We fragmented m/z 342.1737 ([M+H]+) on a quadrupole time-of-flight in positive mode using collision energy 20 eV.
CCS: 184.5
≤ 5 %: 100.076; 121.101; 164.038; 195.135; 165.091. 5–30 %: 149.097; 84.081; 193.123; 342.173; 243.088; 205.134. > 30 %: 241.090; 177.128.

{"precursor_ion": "C17H28NO4S+", "fragments": "241.090 C12H17O3S+, 177.128 C12H17O+, 149.097 C10H13O+, 100.076 C5H10NO+, 84.081 C5H10N+", "formula": "C17H27NO4S", "rdbe": "5", "smiles": "CCOc1cc(C)c(S(=O)(=O)NCC2CCCO2)cc1C(C)C"}
